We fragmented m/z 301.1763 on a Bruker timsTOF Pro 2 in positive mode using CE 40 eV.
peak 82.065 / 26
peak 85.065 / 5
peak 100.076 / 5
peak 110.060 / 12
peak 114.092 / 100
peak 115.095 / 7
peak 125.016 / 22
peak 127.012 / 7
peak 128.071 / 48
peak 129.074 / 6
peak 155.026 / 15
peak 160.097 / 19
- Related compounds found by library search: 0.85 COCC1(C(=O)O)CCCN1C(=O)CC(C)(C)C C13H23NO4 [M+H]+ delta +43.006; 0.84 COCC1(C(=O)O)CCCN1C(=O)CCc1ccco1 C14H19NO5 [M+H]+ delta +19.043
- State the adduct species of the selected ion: [M+H]+
- What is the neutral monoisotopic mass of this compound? 300.1685
- Which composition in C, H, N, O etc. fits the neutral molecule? C14H24N2O5
- Fragment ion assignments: 160.097 C7H14NO3+, 128.071 C6H10NO2+, 114.092 C6H12NO+, 110.060 C6H8NO+, 100.076 C5H10NO+, 85.065 C5H9O+, 82.065 C5H8N+
- Structural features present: carboxylic acid; amide; methoxy; pyrrolidine
- Give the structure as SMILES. COCC1(C(=O)O)CCCN1C(=O)CNC(=O)C(C)(C)C
